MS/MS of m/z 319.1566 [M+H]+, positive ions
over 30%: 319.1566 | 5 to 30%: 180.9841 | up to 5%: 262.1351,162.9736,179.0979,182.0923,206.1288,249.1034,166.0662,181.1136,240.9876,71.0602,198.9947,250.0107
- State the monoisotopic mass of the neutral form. 318.1492
- Which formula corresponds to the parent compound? C16H19FN4O2
- Structural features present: aniline nitrogen; benzene ring; piperazine; pyrimidine; aryl fluoride
- Translate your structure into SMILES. Cn1c(N2CCN(c3ccccc3F)CC2)cc(=O)n(C)c1=O
- Instrument: Orbitrap ID-X
- Collision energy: NCE 20
